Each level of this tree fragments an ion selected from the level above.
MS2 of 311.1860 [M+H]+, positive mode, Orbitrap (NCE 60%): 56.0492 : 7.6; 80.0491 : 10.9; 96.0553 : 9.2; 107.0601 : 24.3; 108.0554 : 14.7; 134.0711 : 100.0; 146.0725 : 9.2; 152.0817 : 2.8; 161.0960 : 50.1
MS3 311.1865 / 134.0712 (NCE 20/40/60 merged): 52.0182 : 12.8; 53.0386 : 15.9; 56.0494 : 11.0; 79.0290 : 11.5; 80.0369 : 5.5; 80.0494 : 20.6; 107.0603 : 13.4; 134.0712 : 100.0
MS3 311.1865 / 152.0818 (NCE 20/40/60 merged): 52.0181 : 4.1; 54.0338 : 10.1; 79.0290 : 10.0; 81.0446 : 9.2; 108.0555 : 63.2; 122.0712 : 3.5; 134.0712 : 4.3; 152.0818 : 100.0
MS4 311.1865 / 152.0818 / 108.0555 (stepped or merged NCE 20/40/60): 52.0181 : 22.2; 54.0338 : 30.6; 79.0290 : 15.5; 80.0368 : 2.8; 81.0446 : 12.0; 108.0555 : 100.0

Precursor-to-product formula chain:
C18H23N4O+, minus C11H15NO gives C7H8N3+
FORMULA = C18H22N4O
SMILES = CC(C)(C)c1ccc(C(=O)N2CC(Nc3ccncn3)C2)cc1
